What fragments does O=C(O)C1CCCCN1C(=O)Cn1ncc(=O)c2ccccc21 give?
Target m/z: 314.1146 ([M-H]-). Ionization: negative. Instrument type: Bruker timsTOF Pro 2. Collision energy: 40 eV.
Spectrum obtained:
m_z 242.1294; y 0.02; id C14H16N3O-
m_z 240.1138; y 0.05; id C14H14N3O-
m_z 212.1189; y 0.05; id C13H14N3-
m_z 185.0357; y 0.10; id C10H5N2O2-
m_z 159.0322; y 0.03
m_z 158.0484; y 0.06; id C9H6N2O-
m_z 158.0248; y 0.07
m_z 145.0408; y 0.67; id C8H5N2O-
m_z 132.0461; y 0.02; id C8H6NO-
m_z 131.0378; y 0.26
m_z 130.0299; y 0.12; id C8H4NO-
m_z 129.0454; y 0.03; id C8H5N2-
m_z 128.0719; y 1.00; id C6H10NO2-
m_z 127.0304; y 0.02; id C8H3N2-
m_z 117.0457; y 0.03; id C7H5N2-
m_z 102.0344; y 0.30
m_z 92.0502; y 0.03; id C6H6N-
